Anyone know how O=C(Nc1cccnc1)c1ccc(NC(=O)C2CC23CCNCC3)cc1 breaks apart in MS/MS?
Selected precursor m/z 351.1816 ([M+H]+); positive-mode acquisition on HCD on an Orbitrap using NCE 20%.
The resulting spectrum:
{"masses": [109.0648, 110.0964, 138.0915, 214.0978, 322.1556, 351.1815], "heights": [4, 2, 20, 100, 18, 42]}
